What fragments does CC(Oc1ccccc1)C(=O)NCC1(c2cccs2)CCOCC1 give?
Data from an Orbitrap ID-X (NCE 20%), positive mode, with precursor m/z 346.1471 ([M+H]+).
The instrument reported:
(56.0493 23)
(83.0489 6)
(97.0646 21)
(114.0911 9)
(121.0646 78)
(135.0260 17)
(137.0418 15)
(150.0911 11)
(163.0575 20)
(166.0861 45)
(178.0862 15)
(181.0682 20)
(224.1104 11)
(232.1333 11)
(262.1436 17)
(346.1465 100)
